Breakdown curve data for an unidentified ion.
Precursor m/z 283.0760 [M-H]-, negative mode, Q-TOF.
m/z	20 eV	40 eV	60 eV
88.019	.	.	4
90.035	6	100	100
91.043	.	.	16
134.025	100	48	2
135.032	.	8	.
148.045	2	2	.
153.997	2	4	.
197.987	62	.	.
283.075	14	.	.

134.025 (C7H4NO2-) is most intense at low collision energy but is overtaken by 90.035 (C6H4N-) at high collision energy.
Assigned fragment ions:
197.987 C7H4NO4S-; 134.025 C7H4NO2-; 91.043 C6H5N-; 90.035 C6H4N-
Predicted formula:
C12H16N2O4S
Structure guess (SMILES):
O=C(O)c1cccc(NS(=O)(=O)N2CCCCC2)c1
What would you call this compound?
3-[(piperidine-1-sulfonyl)amino]benzoic acid
